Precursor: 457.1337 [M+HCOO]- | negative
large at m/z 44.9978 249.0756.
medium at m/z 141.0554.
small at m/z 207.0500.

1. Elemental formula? C19H24O10
2. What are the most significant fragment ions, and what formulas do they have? 249.0756 C13H13O5-; 44.9978 CHO2-
3. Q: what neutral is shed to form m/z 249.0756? C7H12O7
4. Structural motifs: alcohol, methoxy, glycoside, benzene ring
5. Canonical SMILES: COc1cc(C)c2c(OC)c(C)c(=O)oc2c1OC1OC(CO)C(O)C(O)C1O
6. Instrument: Orbitrap ID-X
7. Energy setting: NCE 20
